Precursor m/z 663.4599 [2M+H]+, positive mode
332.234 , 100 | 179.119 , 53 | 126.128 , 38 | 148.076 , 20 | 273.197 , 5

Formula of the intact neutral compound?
C19H29N3O2
Fragment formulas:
332.234 C19H30N3O2+, 273.197 C17H25N2O+, 179.119 C10H15N2O+, 148.076 C9H10NO+, 126.128 C8H16N+
Does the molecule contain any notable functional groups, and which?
amide, primary amine, benzene ring
What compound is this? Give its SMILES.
CNC(=O)c1ccc(CN(C)C(=O)C(N)CC2CCCCC2)cc1
Which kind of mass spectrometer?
Bruker timsTOF Pro 2
Collision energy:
20/40/60 eV combined
CCS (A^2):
261.0
